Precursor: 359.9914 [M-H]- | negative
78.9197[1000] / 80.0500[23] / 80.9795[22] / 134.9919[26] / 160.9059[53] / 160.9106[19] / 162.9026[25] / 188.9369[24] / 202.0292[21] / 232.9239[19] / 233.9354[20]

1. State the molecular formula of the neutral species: C13H16BrNO4S
2. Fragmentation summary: 160.9059 C4H2BrS-; 78.9197 Br-
3. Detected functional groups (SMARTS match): carboxylic acid, amide, morpholine, thiophene, aryl bromide
4. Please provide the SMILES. O=C(O)CC1CN(C(=O)CCc2cc(Br)cs2)CCO1
5. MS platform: Bruker timsTOF Pro 2
6. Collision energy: 60 eV
7. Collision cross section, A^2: 175.6
